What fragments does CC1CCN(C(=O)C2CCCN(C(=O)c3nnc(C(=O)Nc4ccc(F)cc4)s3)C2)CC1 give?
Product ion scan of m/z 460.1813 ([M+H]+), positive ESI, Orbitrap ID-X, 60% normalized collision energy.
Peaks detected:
100.1120 = 1.00 = C6H14N+, 153.0481 = 0.44, 126.0913 = 0.29 = C7H12NO+, 67.0542 = 0.17 = C5H7+
94.0651 = 0.17 = C6H8N+, 110.0600 = 0.17 = C6H8NO+, 84.9854 = 0.11 = C2HN2S+, 55.0542 = 0.10 = C4H7+
